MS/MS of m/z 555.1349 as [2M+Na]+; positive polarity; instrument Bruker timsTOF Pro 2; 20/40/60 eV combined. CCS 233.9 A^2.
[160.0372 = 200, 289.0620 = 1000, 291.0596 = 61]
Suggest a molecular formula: C12H14N2O3S. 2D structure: O=C(NC1(C(=O)O)CCSC1)c1cccc(C)n1.
